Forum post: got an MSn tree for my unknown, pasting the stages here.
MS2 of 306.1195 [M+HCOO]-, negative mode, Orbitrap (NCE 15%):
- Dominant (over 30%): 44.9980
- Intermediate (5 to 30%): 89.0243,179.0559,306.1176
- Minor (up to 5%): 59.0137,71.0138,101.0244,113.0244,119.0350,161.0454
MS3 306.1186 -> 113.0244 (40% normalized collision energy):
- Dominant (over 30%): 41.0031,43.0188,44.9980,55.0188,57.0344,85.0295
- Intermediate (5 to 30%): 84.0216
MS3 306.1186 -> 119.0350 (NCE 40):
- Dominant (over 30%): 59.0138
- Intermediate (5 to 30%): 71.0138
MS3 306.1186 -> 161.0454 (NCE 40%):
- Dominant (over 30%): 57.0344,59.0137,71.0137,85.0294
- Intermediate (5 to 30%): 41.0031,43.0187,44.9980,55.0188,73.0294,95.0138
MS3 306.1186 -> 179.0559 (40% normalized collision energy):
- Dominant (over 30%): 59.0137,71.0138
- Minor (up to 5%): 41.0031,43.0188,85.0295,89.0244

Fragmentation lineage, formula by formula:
C12H20NO8- -(C7H15NO5)-> C5H5O3-
C12H20NO8- -(C8H13NO4)-> C4H7O4-
C12H20NO8- -(C6H11NO3)-> C6H9O5-
C12H20NO8- -(C6H9NO2)-> C6H11O6-
Neutral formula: C11H19NO6. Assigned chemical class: Organooxygen compounds / Carbohydrates and carbohydrate conjugates. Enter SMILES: CC(C#N)C(C)OC1OC(CO)C(O)C(O)C1O.
